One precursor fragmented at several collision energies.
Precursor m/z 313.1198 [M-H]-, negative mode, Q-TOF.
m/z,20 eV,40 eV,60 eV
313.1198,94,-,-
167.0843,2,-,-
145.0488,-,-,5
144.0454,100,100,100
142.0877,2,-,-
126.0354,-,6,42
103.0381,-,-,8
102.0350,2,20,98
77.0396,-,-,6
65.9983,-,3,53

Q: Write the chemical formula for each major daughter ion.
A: 144.0454 C9H6NO-; 126.0354 C9H4N-; 65.9983 C3NO-
Q: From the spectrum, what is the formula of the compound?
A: C17H18N2O4
Q: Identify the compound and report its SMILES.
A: O=C(O)CC1CCCN(C(=O)c2cc(-c3ccccc3)on2)C1
